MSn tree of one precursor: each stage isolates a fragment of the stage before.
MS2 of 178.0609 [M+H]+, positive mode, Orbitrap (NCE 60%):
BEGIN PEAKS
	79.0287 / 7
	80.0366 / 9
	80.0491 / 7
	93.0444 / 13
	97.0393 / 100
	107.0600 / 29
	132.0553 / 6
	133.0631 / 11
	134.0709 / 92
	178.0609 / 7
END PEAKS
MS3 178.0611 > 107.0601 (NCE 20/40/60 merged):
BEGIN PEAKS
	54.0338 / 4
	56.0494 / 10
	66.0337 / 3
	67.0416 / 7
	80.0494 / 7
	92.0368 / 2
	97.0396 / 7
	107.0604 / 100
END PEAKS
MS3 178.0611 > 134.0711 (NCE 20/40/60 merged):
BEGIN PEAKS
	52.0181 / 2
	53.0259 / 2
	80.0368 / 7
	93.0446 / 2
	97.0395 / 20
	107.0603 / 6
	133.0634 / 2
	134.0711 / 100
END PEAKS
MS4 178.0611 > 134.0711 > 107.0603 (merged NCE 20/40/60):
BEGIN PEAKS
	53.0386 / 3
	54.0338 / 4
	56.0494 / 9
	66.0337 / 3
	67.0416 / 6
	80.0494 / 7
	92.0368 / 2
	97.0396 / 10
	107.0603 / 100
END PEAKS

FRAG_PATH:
C8H8N3O2+ -(CO2)-> C7H8N3+ -(CHN)-> C6H7N2+
FORMULA: C8H7N3O2
SMILES: Cc1nc2ncccn2c1C(=O)O
